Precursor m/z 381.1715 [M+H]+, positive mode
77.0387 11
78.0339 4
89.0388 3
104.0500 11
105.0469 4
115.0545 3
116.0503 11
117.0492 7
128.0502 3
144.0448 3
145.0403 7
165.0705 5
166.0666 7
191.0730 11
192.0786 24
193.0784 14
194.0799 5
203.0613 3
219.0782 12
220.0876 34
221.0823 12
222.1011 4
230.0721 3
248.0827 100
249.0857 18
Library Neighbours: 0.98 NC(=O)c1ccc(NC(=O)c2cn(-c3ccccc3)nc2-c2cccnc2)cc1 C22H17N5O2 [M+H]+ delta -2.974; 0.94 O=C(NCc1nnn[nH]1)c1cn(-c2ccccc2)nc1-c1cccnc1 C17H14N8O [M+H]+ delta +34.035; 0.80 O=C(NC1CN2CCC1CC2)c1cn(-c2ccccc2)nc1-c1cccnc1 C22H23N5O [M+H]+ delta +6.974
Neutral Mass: 380.1637
Candidate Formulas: C16H22ClFN8 (+0.6 ppm), C24H20N4O (+1.3 ppm), C21H24N4OS (-7.5 ppm), C17H25N4O4P (+7.6 ppm); 93 CHNOPSFCl formulas within 10 ppm
Formula: C24H20N4O
Precursor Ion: C24H21N4O+
Fragments: 248.0827 C15H10N3O+; 220.0876 C14H10N3+; 116.0503 C8H6N+; 104.0500 C7H6N+; 77.0387 C6H5+
Rdbe: 17
Groups: amide; benzene ring; pyridine; pyrazole
Smiles: O=C(Nc1ccc2c(c1)CCC2)c1cn(-c2ccccc2)nc1-c1cccnc1
Instrument: Bruker timsTOF Pro 2
Collision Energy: 60 eV
Ccs: 204.8
